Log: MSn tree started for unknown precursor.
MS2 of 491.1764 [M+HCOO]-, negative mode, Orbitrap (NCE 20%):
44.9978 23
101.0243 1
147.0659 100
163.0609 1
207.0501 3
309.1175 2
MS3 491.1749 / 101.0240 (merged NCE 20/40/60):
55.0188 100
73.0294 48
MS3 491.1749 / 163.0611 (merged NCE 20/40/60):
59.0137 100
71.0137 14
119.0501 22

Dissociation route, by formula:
C21H31O13-, minus C17H26O10 gives C4H5O3-
C21H31O13-, minus C15H20O8 gives C6H11O5-
Molecular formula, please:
C20H30O11
Identify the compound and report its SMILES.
C1(CO)OC(Oc2ccc(COC(=O)C(O)C(C)(O)CC)cc2OC)C(O)C(O)C1O
